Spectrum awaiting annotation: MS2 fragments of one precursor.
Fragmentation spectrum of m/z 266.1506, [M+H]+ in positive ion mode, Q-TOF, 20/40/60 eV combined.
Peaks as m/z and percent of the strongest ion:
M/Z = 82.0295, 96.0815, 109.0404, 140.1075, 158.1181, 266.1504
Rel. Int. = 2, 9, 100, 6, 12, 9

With [M+H]+ as the ion type, we get M = 266.1506 - 1.0073 = 265.1433.
10 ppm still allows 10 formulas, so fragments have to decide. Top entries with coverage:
C10H20FN3O4 -1.7 ppm, 20%
C13H19N3O3 +2.6 ppm, 100%
C11H24NO4P -3.7 ppm, 20%
C8H20ClN7O +5.8 ppm, 11%
C13H19N3O3 (+2.6 ppm, RDBE 6) gives the best fit to the product ions.
Peak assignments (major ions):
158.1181 C8H16NO2+, loss of C5H4N2O
140.1075 C8H14NO+, loss of C5H6N2O2
109.0404 C5H5N2O+, loss of C8H15NO2
96.0815 C6H10N+, loss of C7H10N2O3
Substructure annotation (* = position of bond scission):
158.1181 *N1CCCC(CCC(=O)O)C1
109.0404 *C(=O)c1cn[nH]c1C
96.0815 *CC1CCCN(*)C1
The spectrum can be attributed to 3-[1-(5-methyl-1H-pyrazole-4-carbonyl)piperidin-3-yl]propanoic acid, C13H19N3O3, OC(=O)CCC1CCCN(C(=O)c2cn[nH]c2C)C1.
Heads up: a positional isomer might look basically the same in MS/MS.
